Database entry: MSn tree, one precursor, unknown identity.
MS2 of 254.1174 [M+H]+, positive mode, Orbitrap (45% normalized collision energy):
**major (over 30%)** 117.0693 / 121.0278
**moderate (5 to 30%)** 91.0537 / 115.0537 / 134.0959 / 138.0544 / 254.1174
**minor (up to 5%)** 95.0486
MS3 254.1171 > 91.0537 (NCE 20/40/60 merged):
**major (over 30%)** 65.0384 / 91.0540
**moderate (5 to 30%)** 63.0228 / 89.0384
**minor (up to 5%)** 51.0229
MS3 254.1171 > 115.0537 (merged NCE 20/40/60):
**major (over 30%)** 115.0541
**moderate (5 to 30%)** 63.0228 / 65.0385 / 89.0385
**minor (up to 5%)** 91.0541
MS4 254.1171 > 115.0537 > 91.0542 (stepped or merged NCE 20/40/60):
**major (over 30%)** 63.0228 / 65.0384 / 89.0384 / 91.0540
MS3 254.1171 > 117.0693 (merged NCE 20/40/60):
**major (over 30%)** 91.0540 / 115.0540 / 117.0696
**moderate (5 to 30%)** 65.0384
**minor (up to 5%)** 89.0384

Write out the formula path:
C16H16NO2+ -(C9H9NO2)-> C7H7+
C16H16NO2+ -(C7H9NO2)-> C9H7+ -(C2)-> C7H7+
C16H16NO2+ -(C7H7NO2)-> C9H9+
{"formula": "C16H15NO2", "smiles": "Oc1ccccc1C1=NC(Cc2ccccc2)CO1"}
